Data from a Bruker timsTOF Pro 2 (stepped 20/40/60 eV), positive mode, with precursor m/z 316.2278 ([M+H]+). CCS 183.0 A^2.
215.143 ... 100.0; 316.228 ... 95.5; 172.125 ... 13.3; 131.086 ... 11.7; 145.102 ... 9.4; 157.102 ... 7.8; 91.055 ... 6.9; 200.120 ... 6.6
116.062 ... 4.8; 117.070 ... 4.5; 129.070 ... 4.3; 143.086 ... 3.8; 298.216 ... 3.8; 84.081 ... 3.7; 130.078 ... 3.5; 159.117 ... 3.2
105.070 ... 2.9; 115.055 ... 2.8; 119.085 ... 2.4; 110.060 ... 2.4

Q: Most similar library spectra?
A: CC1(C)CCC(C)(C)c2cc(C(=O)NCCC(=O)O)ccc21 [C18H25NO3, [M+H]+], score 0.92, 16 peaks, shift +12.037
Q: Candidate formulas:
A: C13H29N7S (0.0 ppm), C20H29NO2 (+2.2 ppm), C15H29F4NO (+6.3 ppm), C15H27F2N5 (-9.3 ppm); 10 CHNOPSFCl formulas within 10 ppm
Q: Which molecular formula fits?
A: C20H29NO2
Q: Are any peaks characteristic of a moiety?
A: 84.081 = tetrahydropyridinium (piperidine type)
Q: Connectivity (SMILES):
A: CC1(C)CCC(C)(C)c2cc(C(=O)N3CCCC(O)C3)ccc21
